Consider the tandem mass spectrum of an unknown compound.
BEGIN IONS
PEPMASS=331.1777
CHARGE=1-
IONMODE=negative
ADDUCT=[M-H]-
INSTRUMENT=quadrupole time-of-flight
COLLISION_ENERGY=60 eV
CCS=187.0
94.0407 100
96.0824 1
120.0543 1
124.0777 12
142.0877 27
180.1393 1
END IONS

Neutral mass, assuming [M-H]-: 331.1777 + 1.0073 = 332.1850 Da.
The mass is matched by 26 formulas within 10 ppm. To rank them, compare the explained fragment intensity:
C17H24N4O3 +0.4 ppm, 100%
C14H25FN4O4 -3.0 ppm, 100%
C11H25N8O2P +3.5 ppm, 100%
Fragments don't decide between C17H24N4O3 and C14H25FN4O4 here. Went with C17H24N4O3 (+0.4 ppm, RDBE 8).
Formulas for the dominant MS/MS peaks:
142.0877 C7H12NO2-, loss of C10H11N3O
124.0777 C7H10NO-, loss of C10H13N3O2
94.0407 C4H4N3-, loss of C13H19NO3
These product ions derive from O=C(O)C1CCCC(NC(=O)C2CCN(c3cnccn3)CC2)C1, molecular formula C17H24N4O3.
